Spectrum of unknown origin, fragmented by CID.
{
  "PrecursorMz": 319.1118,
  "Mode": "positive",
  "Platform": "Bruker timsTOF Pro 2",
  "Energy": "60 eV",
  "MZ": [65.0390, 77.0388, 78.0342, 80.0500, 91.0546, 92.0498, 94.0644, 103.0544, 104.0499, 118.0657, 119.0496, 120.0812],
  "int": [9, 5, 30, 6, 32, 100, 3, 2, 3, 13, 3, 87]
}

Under [M+H]+, neutral M equals 319.1118 - 1.0073 = 318.1045 Da.
Accurate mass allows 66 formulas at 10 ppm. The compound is C16H18N2O3S (+2.2 ppm, 9 rings plus double bonds).
Reading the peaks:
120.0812 C8H10N+, loss of C8H9NO3S
118.0657 C8H8N+, loss of C8H11NO3S
92.0498 C6H6N+, loss of C10H13NO3S
91.0546 C7H7+, loss of C9H12N2O3S; benzyl/tropylium
80.0500 C5H6N+, loss of C11H13NO3S
78.0342 C5H4N+, loss of C11H15NO3S
65.0390 C5H5+, loss of C11H14N2O3S
Possible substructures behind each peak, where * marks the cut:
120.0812 *C(CC)c1ccccn1
118.0657 *C(CC)c1ccccn1
92.0498 *C(*)c1ccccn1
80.0500 *c1ccccn1
Spectrum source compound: CCC(NS(=O)(=O)c1cccc2c1OCC2)c1ccccn1, C16H18N2O3S.
